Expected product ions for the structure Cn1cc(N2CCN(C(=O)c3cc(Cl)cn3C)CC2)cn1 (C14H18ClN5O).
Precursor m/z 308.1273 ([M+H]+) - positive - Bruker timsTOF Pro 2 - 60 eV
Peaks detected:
dominant [above 30% of base peak]: 78.0348	87.0004	114.0109	142.0060
intermediate [5-30%]: 72.9846	79.0426
minor [below 5%]: 111.9954
